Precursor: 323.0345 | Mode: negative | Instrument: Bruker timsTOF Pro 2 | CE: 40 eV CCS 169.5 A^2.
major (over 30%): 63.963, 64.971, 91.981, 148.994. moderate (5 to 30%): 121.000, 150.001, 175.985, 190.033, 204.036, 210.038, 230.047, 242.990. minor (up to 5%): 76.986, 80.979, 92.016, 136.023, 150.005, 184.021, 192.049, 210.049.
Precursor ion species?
[M-H]-
Neutral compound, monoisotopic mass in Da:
324.0414
What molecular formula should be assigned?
C11H14F2N2O3S2
Assign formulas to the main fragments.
91.981 CH2NO2S-; 64.971 HO2S-; 63.963 O2S-
Anyone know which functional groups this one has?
amide, sulfonamide, thiophene
Resolved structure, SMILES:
FC(F)CN(C(=O)c1cc(S(=O)(=O)NC)cs1)C1CC1
